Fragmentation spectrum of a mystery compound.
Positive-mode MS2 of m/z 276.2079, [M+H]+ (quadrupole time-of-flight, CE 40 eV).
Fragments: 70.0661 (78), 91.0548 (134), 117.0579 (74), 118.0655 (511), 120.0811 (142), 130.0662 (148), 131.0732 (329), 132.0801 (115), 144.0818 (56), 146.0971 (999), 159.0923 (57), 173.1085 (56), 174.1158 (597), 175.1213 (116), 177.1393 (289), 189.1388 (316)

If [M+H]+ is correct, the neutral compound is 276.2079 - 1.0073 = 275.2006 Da.
Of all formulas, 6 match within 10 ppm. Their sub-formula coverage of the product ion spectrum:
C13H26FN3O2 -1.0 ppm, 4%
C14H30NO2P -2.9 ppm, 0%
C16H25N3O +3.1 ppm, 92%
C15H30ClNO -3.5 ppm, 0%
C9H22FN9 +8.7 ppm, 69%
Fragment-based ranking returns C16H25N3O; error = +3.1 ppm, RDBE = 6.
Taking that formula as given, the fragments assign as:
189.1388 C12H17N2+, loss of C4H9NO
177.1393 C11H17N2+, loss of C5H9NO
174.1158 C11H14N2+, loss of C5H12NO
146.0971 C10H12N+, loss of C6H14N2O
131.0732 C9H9N+, loss of C7H17N2O
130.0662 C9H8N+, loss of C7H18N2O
118.0655 C8H8N+, loss of C8H18N2O
Substructure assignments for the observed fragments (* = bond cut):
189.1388 *Cc1ccccc1N1CCN(C)CC1
177.1393 *c1ccccc1N1CCN(C)CC1
174.1158 *c1ccccc1N1CCN(C)CC1
Answer: C16H25N3O, c1cccc(N2CCN(C)CC2)c1CNC(=O)CCC
